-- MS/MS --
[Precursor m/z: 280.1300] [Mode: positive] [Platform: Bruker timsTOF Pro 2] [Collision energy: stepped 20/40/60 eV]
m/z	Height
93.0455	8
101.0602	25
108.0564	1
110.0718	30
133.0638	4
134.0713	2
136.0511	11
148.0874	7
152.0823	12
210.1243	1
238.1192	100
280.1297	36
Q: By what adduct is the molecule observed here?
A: [M+H]+
Q: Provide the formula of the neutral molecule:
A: C13H17N3O4
Q: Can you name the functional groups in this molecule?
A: amide; pyridine
Q: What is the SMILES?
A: CC(=O)Nc1ncccc1NC(=O)C1OCCOC1C
